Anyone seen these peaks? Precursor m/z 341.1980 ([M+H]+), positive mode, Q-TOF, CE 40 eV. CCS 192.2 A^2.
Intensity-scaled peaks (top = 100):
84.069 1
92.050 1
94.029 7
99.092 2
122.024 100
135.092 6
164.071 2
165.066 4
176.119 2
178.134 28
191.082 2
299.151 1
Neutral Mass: 340.1899
Precursor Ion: C19H25N4O2+
Fragments: 178.134 C10H16N3+; 165.066 C8H9N2O2+; 135.092 C8H11N2+; 122.024 C6H4NO2+; 94.029 C5H4NO+
Formula: C19H24N4O2
Rdbe: 10
Groups: amide, tertiary amine, pyridine, piperazine
Smiles: CC(C)Oc1ccc(C(=O)N2CCN(Cc3ccccn3)CC2)cn1
Name: 1-[6-(propan-2-yloxy)pyridine-3-carbonyl]-4-[(pyridin-2-yl)methyl]piperazine
